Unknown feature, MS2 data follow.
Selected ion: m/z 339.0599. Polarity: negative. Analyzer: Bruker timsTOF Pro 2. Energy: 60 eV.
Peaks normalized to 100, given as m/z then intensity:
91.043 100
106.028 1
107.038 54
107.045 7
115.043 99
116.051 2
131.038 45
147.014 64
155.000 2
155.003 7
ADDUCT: [M-H]-
FORMULA: C13H16N4O3S2
SMILES: O=S(=O)(c1ccc(NC(=O)c2cnns2)cc1)N(CC)CC
